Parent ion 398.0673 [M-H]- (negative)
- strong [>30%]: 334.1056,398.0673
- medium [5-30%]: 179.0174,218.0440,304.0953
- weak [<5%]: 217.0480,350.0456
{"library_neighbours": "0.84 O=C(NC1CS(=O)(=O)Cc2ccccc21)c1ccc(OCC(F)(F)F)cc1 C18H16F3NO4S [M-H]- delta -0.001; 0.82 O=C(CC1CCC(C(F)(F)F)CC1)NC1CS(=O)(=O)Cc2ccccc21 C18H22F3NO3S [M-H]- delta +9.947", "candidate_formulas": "C11H20ClF2NO10 (+0.5 ppm), C18H16F3NO4S (-1.6 ppm), C14H18N5O5PS (-5.1 ppm), C10H21ClF3N5O2S2 (-7.9 ppm); 191 CHNOPSFCl formulas within 10 ppm", "formula": "C18H16F3NO4S", "fragments": "334.1056 C18H15F3NO2-; 304.0953 C17H13F3NO-; 179.0174 C9H7O2S-", "neutral_losses": "O2S (sulfur dioxide) to 334.1056", "smiles": "Cc1cc(C(=O)NC2CS(=O)(=O)Cc3ccccc32)ccc1OC(F)(F)F", "instrument": "Bruker timsTOF Pro 2", "collision_energy": "20 eV", "ccs": "191.1"}
